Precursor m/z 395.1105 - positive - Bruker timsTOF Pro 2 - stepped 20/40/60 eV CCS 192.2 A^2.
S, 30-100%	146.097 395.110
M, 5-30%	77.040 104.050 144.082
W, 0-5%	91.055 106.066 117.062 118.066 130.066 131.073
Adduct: [M+H]+
Candidate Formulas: C21H21F3S2 (-1.2 ppm), C18H22N2O4S2 (+2.9 ppm), C11H16F6N6OS (+5.5 ppm), C14H20ClFN4O6 (-5.9 ppm); 184 CHNOPSFCl formulas within 10 ppm
Formula: C18H22N2O4S2
Smiles: CS(=O)(=O)c1ccc(NC2CCN(c3ccccc3)C2)c(S(C)(=O)=O)c1
Name: N-(2,4-dimethanesulfonylphenyl)-1-phenylpyrrolidin-3-amine
